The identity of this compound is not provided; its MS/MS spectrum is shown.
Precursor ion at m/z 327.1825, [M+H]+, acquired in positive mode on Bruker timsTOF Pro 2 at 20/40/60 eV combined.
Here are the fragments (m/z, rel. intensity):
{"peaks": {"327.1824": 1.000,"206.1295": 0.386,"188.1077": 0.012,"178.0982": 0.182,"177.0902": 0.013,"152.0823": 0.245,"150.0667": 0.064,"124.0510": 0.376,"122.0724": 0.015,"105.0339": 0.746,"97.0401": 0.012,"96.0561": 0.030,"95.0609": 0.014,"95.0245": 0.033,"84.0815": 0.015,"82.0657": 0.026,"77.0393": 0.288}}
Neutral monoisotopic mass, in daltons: 326.1743
Give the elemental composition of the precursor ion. C18H23N4O2+
Major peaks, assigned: 206.1295 C11H16N3O+, 152.0823 C7H10N3O+, 124.0510 C5H6N3O+, 105.0339 C7H5O+, 77.0393 C6H5+
Ion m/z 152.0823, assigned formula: C7H10N3O+
What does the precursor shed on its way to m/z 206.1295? C7H7NO
Motif-indicating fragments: 105.0339 = benzoyl, 77.0393 = phenyl
Which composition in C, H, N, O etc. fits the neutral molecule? C18H22N4O2
Rings/DBs: 10
Which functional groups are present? amide, aniline nitrogen, benzene ring, piperidine
Connectivity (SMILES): C(C)Oc1cncc(N2CCC(NC(=O)c3ccccc3)CC2)n1
